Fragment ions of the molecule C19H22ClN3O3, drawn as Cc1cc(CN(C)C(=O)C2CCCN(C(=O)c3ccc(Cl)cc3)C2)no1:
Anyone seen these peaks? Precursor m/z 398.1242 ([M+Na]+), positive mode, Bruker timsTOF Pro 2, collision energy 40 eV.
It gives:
s (above 30% of base peak): 138.9944; 222.0690; 398.1258. m (5-30%): 134.0554; 140.0225; 223.0683; 250.0643. w (below 5%): 139.9922; 140.0027; 140.0144; 274.0461; 303.0860; 304.0921; 315.0839.
